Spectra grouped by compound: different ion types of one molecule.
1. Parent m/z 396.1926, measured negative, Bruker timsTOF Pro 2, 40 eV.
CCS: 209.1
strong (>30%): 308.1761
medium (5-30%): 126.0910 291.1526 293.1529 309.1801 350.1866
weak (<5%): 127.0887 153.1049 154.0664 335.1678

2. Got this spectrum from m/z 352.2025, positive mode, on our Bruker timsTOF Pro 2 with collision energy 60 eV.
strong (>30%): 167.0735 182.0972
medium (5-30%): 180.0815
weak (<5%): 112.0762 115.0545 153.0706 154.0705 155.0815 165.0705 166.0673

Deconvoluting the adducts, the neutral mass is 351.1944 from 396.1926 as [M+HCOO]-, 351.1952 from 352.2025 as [M+H]+.
1. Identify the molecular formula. C21H25N3O2
2. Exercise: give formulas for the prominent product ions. from the [M+HCOO]- precursor, 350.1866 C21H24N3O2-, 308.1761 C19H22N3O-, 291.1526 C19H19N2O-, 126.0910 C7H12NO-
3. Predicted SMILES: CC(=O)N1CCC(C(=O)NC(C)c2ccc(-c3cccnc3)cc2)CC1
